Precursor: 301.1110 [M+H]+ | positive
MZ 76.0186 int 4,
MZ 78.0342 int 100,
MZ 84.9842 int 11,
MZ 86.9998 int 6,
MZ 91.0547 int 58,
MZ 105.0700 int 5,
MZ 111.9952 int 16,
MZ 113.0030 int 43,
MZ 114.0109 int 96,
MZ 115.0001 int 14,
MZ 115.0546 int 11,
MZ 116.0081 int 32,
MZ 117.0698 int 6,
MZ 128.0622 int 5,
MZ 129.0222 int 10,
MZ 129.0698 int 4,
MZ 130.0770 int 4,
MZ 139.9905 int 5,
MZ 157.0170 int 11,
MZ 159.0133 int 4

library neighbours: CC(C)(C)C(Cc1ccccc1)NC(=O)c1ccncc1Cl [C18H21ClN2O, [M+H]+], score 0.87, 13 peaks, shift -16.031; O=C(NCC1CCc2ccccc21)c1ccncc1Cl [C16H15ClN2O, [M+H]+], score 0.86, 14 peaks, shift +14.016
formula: C17H17ClN2O
fragments: 157.0170 C6H6ClN2O+, 129.0222 C5H6ClN2+, 117.0698 C9H9+, 115.0546 C9H7+, 114.0109 C5H5ClN+, 111.9952 C5H3ClN+, 91.0547 C7H7+, 78.0342 C5H4N+
smiles: O=C(NC(Cc1ccccc1)C1CC1)c1ccncc1Cl
instrument: Bruker timsTOF Pro 2
collision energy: 60 eV
ccs: 173.2
